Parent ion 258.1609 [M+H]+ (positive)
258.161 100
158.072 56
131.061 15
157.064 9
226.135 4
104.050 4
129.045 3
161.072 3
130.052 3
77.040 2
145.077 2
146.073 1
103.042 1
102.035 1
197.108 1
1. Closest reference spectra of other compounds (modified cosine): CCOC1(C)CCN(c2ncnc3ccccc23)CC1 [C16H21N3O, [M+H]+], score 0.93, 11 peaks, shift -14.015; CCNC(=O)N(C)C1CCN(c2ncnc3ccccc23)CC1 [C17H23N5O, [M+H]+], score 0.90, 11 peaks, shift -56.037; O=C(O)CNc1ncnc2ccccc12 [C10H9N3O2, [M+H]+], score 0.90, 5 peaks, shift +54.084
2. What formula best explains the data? C15H19N3O
3. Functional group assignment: methoxy, benzene ring, piperidine, pyrimidine
4. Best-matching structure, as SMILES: COC1(C)CCN(c2ncnc3ccccc23)CC1
5. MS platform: Bruker timsTOF Pro 2
6. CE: stepped 20/40/60 eV
7. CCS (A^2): 159.3
